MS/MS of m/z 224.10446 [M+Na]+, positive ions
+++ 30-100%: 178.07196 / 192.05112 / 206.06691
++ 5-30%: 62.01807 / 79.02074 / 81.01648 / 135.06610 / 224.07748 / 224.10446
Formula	C13H15NO
Instrument	Orbitrap ID-X
Collision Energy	NCE 20
